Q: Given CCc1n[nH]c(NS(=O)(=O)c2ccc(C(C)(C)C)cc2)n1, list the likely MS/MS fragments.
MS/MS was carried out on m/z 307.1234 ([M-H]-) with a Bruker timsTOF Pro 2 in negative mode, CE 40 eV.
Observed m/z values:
110.060 3
133.102 42
149.097 7
181.032 3
197.064 100
237.070 2
291.093 21
307.124 13
CCS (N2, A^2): 179.4
